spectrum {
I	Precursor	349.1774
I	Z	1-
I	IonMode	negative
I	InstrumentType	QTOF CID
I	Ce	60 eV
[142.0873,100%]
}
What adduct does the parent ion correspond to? [M-H]-. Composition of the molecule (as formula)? C18H26N2O5. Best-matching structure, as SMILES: COc1ccc(OC)c(CCNC(=O)N2CCC(C)C(C(=O)O)C2)c1.
